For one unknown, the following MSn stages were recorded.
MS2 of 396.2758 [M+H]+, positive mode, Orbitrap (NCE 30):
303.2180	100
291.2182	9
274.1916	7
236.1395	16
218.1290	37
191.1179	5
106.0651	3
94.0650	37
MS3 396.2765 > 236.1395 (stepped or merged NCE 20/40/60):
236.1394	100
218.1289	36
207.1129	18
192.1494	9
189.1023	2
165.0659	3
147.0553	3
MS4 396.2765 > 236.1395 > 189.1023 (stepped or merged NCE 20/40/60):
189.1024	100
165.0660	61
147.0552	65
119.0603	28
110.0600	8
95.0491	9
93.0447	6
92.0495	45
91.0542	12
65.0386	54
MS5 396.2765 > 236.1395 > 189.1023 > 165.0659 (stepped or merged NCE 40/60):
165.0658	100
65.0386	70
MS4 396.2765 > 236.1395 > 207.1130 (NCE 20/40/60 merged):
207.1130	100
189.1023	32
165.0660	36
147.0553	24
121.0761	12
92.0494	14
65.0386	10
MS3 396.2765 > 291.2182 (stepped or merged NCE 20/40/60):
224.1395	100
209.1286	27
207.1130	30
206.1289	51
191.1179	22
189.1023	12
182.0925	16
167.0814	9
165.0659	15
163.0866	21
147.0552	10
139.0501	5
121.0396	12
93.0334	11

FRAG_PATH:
C23H34N5O+ -(C7H7N)-> C16H27N4O+
{"formula": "C23H33N5O", "smiles": "CCCn1nc(C(=O)N2CCCCC2)c2c1CCC(NCCc1ccncc1)C2"}
